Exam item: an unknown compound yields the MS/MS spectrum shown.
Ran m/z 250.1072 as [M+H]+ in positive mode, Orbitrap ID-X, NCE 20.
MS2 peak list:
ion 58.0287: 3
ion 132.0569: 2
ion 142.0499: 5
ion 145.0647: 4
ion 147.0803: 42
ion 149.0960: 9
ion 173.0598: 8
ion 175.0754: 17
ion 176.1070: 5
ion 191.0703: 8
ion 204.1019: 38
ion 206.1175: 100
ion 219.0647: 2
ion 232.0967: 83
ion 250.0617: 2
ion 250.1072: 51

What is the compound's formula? C13H15NO4
Proposed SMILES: CN1C(=O)CC(C(=O)O)C1c1ccc(OC)cc1
